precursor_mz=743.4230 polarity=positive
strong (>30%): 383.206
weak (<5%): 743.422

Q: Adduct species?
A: [2M+Na]+
Q: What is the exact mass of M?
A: 360.2161
Q: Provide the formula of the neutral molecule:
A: C19H28N4O3
Q: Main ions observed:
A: 383.206 C19H28N4NaO3+
Q: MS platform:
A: Bruker timsTOF Pro 2
Q: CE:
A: 20 eV
Q: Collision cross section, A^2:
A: 269.6
